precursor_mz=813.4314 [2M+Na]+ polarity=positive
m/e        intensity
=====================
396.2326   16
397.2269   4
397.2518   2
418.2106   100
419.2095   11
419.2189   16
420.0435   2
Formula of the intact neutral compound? C23H29N3O3. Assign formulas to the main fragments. 418.2106 C23H29N3NaO3+. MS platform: Bruker timsTOF Pro 2. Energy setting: 20 eV. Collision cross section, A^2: 275.6.
